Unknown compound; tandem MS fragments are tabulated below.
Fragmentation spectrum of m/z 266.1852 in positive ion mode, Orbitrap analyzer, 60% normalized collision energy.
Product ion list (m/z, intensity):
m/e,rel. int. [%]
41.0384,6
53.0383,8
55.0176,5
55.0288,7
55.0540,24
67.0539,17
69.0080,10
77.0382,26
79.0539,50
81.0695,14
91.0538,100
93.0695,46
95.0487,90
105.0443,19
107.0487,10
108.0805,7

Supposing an [M+H]+ ion, M works out to 266.1852 - 1.0073 = 265.1779 Da.
3 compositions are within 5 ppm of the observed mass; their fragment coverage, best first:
C14H23N3O2 -4.2 ppm, 100%
C7H20FN9O +1.7 ppm, 18%
C9H24ClN7 -0.9 ppm, 7%
Given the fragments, C14H23N3O2 is the most plausible formula (-4.2 ppm; RDBE 5).
Fragment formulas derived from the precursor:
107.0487 C7H7O+, loss of C7H17N3O
95.0487 C6H7O+, loss of C8H17N3O
93.0695 C7H9+, loss of C7H15N3O2
91.0538 C7H7+, loss of C7H17N3O2
81.0695 C6H9+, loss of C8H15N3O2
79.0539 C6H7+, loss of C8H17N3O2
77.0382 C6H5+, loss of C8H19N3O2
67.0539 C5H7+, loss of C9H17N3O2
55.0540 C4H7+, loss of C10H17N3O2
Annotated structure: 2-ethoxy-6-[3-(propan-2-yl)-1,2,4-oxadiazol-5-yl]-6-azaspiro[3.4]octane (C14H23N3O2), CCOC1CC2(CCN(c3nc(C(C)C)no3)C2)C1
